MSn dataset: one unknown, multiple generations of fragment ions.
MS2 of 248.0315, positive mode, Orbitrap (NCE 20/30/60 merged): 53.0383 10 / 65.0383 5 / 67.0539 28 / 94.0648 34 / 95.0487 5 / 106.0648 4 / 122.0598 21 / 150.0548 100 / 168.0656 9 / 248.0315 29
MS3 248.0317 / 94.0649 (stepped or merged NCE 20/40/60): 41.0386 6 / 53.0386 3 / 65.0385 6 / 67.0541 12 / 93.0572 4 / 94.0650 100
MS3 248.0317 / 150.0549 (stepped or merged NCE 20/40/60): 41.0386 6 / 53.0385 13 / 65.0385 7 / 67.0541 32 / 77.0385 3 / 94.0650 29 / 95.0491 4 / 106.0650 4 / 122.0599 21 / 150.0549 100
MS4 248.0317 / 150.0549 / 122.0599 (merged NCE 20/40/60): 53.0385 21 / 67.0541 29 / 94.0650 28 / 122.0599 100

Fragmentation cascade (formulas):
C8H11NO6P+, minus C2H3O6P gives C6H8N+
C8H11NO6P+, minus H3O4P gives C8H8NO2+, minus CO gives C7H8NO+
By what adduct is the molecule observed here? [M+H]+. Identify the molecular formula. C8H10NO6P. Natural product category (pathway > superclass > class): Alkaloids > Nicotinic acid alkaloids. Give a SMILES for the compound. OP(=O)(O)OCc1cnc(C)c(O)c1C=O. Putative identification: pyridoxal phosphate.
